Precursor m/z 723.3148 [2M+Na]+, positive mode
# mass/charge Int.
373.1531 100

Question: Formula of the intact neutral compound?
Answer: C21H22N2O3
Question: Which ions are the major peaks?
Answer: 373.1531 C21H22N2NaO3+
Question: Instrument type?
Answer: Bruker timsTOF Pro 2
Question: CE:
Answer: 40 eV
Question: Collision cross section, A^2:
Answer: 257.2
